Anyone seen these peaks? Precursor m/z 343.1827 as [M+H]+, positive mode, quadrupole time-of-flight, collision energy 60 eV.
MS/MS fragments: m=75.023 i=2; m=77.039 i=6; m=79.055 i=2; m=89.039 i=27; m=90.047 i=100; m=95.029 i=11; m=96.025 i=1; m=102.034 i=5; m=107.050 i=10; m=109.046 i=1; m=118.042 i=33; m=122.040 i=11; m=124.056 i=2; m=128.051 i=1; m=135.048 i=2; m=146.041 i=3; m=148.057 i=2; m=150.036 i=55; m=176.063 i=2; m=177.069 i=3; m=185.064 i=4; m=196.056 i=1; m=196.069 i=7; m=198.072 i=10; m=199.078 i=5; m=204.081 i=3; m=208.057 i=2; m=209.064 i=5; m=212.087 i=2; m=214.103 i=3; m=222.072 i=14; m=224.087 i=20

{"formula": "C20H23FN2O2", "smiles": "Cc1ccc(F)cc1NC(=O)c1ccc(CN2CCOC(C)C2)cc1", "name": "N-(5-fluoro-2-methylphenyl)-4-[(2-methylmorpholin-4-yl)methyl]benzamide"}
